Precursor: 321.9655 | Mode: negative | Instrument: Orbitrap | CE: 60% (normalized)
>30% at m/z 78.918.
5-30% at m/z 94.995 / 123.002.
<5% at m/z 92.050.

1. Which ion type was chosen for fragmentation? [M-H]-
2. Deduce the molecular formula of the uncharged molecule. C12H10BrN3OS
3. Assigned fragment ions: 94.995 C5H3S-; 78.918 Br-
4. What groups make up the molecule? urea, benzene ring, thiophene, aryl bromide
5. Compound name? 5-bromo-2-thiophenecarbaldehyde N-phenylsemicarbazone
6. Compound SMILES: O=C(NN=Cc1ccc(Br)s1)Nc1ccccc1
